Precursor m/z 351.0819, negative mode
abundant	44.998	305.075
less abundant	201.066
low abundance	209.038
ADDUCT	[M+HCOO]-
CANDIDATE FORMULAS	C15H15FN2O2S (-0.4 ppm), C14H17ClF2O3 (+0.9 ppm), C7H17ClF2N6OS (-1.4 ppm), C16H19O2PS (-2.1 ppm); 31 CHNOPSFCl formulas within 5 ppm
FORMULA	C15H15FN2O2S
FRAGMENTS	305.075 C15H14FN2O2S-
SMILES	O=C(NCCCNC(=O)c1ccccc1F)c1cccs1
INSTRUMENT	Orbitrap ID-X
COLLISION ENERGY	NCE 20
